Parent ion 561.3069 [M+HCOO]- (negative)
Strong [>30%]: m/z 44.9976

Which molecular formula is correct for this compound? C30H44O7. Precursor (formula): C31H45O9-. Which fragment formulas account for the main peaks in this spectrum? 44.9976 CHO2-. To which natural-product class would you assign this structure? Terpenoids > Steroids. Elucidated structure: COC1CC(OC2CCC3(C)C(CCC45OC46CCC(C4=CC(=O)OC4)C6(C)CCC35)C2)OC(C)C1O. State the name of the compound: Adynerin. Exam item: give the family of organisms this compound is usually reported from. Apocynaceae. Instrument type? Orbitrap ID-X. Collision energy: NCE 20.
